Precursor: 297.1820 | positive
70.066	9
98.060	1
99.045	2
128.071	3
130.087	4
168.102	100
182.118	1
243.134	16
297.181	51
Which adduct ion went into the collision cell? [M+H]+
Neutral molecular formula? C15H24N2O4
What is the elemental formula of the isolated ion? C15H25N2O4+
Annotated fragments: 243.134 C11H19N2O4+, 168.102 C9H14NO2+, 70.066 C4H8N+
What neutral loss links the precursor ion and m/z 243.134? C4H6
Any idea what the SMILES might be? O=C(O)CN(CC1CC1)C1CC(NC(=O)C2CCOC2)C1
Which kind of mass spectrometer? Bruker timsTOF Pro 2
Energy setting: 20 eV
CCS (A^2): 176.5
